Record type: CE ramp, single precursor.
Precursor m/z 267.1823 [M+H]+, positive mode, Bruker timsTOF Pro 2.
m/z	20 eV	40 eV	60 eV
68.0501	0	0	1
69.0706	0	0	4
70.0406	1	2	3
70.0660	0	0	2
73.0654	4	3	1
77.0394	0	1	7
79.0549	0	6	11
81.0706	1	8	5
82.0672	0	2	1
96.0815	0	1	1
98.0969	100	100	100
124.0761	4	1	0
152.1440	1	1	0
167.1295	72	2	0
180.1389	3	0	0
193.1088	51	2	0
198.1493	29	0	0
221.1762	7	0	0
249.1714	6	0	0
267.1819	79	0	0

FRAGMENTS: 198.1493 C11H20NO2+, 193.1088 C9H13N4O+, 167.1295 C8H15N4+, 98.0969 C6H12N+, 79.0549 C6H7+
FORMULA: C13H22N4O2
SMILES: n1(CC2CCN(C(=O)C(O)C(C)C)CC2)cncn1
NAME: (2S)-2-hydroxy-3-methyl-1-{4-[(1H-1,2,4-triazol-1-yl)methyl]piperidin-1-yl}butan-1-one
